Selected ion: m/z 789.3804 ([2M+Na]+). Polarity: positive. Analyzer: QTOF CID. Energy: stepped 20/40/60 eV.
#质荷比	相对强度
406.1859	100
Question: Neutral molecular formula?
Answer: C20H25N5O3
